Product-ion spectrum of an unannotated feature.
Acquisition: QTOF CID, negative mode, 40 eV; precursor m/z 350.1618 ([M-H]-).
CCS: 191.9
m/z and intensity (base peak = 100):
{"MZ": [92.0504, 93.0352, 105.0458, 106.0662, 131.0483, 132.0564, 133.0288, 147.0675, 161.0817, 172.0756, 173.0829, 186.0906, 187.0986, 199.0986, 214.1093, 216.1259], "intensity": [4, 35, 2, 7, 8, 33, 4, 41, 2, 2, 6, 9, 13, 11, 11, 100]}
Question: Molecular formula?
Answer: C19H21N5O2
Question: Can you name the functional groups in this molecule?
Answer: amide, benzene ring, pyrrolidine, imidazole
Question: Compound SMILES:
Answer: c1cccc(OCC(=O)N2CCC(Nc3ccc4nc(C)cn4n3)C2)c1
